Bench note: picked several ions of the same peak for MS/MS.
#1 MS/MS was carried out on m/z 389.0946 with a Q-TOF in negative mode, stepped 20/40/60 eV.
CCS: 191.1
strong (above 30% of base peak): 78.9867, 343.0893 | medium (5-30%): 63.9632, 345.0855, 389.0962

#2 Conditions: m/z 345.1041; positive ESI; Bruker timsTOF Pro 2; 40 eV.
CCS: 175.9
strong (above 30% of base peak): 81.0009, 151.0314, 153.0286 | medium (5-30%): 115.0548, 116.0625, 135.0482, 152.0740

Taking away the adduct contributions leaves 344.0964 from 389.0946 as [M+HCOO]-; 344.0968 from 345.1041 as [M+H]+.
{"formula": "C15H21ClN2O3S", "fragments": "from the [M+HCOO]- precursor, 343.0893 C15H20ClN2O3S-, 78.9867 CH3O2S-, 63.9632 O2S-", "smiles": "CC(CCS(C)(=O)=O)NC(=O)NC1CCc2cc(Cl)ccc21"}
